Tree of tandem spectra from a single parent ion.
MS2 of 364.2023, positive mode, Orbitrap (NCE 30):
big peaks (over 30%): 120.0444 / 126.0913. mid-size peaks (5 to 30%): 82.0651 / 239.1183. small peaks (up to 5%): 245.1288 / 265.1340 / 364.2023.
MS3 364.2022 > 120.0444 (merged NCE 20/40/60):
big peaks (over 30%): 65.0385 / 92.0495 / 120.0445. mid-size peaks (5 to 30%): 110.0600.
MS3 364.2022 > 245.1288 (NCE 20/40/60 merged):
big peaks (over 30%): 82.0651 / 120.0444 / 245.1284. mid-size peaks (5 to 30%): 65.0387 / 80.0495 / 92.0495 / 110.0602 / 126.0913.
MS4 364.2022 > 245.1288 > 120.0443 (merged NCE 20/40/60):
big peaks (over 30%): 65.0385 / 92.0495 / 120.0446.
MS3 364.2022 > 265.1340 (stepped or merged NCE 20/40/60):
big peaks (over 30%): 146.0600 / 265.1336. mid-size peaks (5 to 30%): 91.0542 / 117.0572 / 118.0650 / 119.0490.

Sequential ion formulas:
C22H26N3O2+ -(C15H20N2O)-> C7H6NO+
C22H26N3O2+ -(C8H9N)-> C14H17N2O2+ -(C7H11NO)-> C7H6NO+
C22H26N3O2+ -(C5H9NO)-> C17H17N2O+
- which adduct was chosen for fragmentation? [M+H]+
- Elemental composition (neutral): C22H25N3O2
- Inferred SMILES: O=C(CCC1CCNC1)Nc1ccc(C(=O)N2CCc3ccccc32)cc1
